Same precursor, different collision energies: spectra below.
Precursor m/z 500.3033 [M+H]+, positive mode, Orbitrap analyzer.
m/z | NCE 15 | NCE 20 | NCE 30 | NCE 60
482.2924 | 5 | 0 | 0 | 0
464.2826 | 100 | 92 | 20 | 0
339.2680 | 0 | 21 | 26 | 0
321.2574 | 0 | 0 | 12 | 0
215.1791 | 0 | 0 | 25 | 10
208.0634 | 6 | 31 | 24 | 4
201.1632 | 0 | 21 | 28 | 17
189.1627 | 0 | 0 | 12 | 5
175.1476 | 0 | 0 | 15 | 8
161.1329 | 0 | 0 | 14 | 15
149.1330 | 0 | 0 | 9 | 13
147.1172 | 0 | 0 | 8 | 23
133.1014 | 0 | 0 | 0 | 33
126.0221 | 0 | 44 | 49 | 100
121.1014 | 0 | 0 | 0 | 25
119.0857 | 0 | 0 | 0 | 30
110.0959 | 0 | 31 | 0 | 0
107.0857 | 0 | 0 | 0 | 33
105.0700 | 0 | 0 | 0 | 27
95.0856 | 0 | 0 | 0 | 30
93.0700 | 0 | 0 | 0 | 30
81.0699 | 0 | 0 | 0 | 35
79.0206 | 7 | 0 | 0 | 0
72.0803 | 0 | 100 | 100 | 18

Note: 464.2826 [C26H42NO4S+] is the top peak at low CE, replaced by 126.0221 [C2H8NO3S+] once the energy is high.
1. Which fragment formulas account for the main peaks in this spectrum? 464.2826 C26H42NO4S+, 339.2680 C24H35O+, 321.2574 C24H33+, 215.1791 C16H23+, 208.0634 C7H14NO4S+, 201.1632 C15H21+, 189.1627 C14H21+, 175.1476 C13H19+
2. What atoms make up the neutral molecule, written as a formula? C26H45NO6S
3. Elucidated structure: C1CC2(C)C(C(C)CCC(=O)NCCS(=O)(=O)O)CCC2C2C(O)CC3CC(O)CCC3(C)C12
4. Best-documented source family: Hominidae
